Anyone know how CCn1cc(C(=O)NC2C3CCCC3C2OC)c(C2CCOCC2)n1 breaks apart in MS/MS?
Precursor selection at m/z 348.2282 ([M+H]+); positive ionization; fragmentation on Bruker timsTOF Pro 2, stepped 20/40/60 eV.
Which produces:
strong (>30%): 161.1079 [C10H13N2+] 207.1135 [C11H15N2O2+] 348.2294 [C19H30N3O3+]
medium (5-30%): 80.0496 [C5H6N+] 106.0654 [C7H8N+] 107.0614 [C6H7N2+] 109.0400 109.0762 [C6H9N2+] 133.0764 [C8H9N2+] 135.0555 [C7H7N2O+] 135.0919 [C8H11N2+] 137.0711 [C7H9N2O+] 151.1235 [C9H15N2+] 163.0870 [C9H11N2O+] 179.1186 [C10H15N2O+] 189.1025 [C11H13N2O+]
weak (<5%): 132.0682 [C8H8N2+] 146.0839 [C9H10N2+] 151.0870 [C8H11N2O+] 165.1020 [C9H13N2O+]
Collision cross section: 185.7
